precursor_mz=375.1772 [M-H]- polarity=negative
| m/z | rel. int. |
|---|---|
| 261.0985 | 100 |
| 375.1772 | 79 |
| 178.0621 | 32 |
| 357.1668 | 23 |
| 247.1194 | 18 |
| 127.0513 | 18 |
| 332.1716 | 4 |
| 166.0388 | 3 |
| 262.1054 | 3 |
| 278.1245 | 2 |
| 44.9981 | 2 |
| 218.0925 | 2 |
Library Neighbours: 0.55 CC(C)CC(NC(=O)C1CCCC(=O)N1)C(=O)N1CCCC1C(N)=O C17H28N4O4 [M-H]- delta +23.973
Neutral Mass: 376.1859
Formula: C17H24N6O4
Fragments: 357.1668 C17H21N6O3-, 261.0985 C12H13N4O3-, 178.0621 C8H8N3O2-
Neutral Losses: H2O (water) to 357.1668
Groups: amide, lactam, pyrrolidine, imidazole
Smiles: Cn1cncc1CC(NC(=O)C1CCC(=O)N1)C(=O)N1CCCC1C(N)=O
Name: L-Prolinamide,5-oxo-L-prolyl-3-methyl-L-histidyl-
Instrument: Orbitrap ID-X
Collision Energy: NCE 20
